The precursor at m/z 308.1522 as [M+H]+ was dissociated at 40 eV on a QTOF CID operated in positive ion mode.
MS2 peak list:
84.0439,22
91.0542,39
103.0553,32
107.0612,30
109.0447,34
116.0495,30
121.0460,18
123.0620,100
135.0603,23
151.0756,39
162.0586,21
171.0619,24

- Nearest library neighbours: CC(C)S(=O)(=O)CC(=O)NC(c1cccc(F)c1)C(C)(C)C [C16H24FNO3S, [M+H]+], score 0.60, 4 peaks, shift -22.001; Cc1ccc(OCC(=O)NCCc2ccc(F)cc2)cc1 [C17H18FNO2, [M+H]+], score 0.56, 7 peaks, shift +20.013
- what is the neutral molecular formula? C14H18FN5O2
- Elemental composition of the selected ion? C14H19FN5O2+
- Identify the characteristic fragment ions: 109.0447 = fluorobenzyl, 91.0542 = benzyl/tropylium
- Molecular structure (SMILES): Cc1nnnn1C(Cc1ccc(F)cc1)C(=O)NCCCO
